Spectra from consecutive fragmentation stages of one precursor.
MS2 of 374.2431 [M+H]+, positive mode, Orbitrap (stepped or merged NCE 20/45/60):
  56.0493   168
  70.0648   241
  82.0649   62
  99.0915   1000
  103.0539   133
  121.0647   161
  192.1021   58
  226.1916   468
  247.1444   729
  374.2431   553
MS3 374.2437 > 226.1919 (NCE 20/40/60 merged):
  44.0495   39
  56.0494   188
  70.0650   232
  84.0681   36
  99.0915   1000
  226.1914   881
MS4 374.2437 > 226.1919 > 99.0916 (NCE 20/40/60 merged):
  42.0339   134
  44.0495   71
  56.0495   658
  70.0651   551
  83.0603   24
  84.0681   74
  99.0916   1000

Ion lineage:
C21H32N3O3+ -(C9H8O2)-> C12H24N3O+ -(C7H13NO)-> C5H11N2+
formula	C21H31N3O3
smiles	O=C(CN1CCN(C(=O)C(O)Cc2ccccc2)CC1)N1CCCCCC1
